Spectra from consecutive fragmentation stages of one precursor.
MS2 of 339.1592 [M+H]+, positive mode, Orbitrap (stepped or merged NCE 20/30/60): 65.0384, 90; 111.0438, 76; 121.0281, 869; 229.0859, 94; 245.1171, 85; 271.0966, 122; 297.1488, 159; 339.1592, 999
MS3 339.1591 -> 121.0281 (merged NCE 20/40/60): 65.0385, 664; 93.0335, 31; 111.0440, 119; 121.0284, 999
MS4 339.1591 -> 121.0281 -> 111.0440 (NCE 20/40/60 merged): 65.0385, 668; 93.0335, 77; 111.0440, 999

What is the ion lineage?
C21H23O4+ -(C14H18O2)-> C7H5O2+
formula	C21H22O4
smiles	C=CC(C)(C)c1cc(C=CC(=O)c2ccc(OC)cc2)c(O)cc1O
